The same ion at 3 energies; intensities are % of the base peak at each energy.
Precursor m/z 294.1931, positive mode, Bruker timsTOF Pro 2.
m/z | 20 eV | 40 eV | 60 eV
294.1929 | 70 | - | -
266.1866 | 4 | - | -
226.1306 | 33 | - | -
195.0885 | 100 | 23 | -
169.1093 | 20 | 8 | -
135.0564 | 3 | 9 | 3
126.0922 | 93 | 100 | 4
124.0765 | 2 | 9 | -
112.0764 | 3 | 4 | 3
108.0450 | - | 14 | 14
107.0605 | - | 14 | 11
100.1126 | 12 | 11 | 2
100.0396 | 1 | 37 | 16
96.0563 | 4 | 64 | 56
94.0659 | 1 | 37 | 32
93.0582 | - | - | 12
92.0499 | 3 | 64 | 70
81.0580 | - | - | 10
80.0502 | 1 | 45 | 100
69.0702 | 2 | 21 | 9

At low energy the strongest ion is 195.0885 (C8H11N4O2+), but at high energy 80.0502 (C5H6N+) outgrows it.
Question: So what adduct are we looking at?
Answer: [M+H]+
Question: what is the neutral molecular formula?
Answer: C14H23N5O2
Question: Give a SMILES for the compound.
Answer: COC1CN(C(=O)N(C)C2CCCC2)CC1c1c[nH]nn1
